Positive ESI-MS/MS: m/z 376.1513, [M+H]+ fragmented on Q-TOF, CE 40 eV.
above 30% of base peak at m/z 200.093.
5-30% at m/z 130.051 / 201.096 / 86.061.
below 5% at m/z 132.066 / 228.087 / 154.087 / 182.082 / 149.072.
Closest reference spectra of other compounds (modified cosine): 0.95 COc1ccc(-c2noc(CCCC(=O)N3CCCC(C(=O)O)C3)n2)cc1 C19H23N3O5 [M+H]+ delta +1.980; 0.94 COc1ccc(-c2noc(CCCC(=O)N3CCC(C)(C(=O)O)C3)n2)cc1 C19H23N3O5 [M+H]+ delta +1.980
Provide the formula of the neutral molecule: C18H21N3O6
Fragmentation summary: 200.093 C9H14NO4+, 130.051 C5H8NO3+, 86.061 C4H8NO+
Fragment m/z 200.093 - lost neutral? C9H8N2O2
Annotation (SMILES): COc1ccc(-c2noc(CCCC(=O)N3CCOC(C(=O)O)C3)n2)cc1
Molecule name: 4-{4-[3-(4-methoxyphenyl)-1,2,4-oxadiazol-5-yl]butanoyl}morpholine-2-carboxylic acid
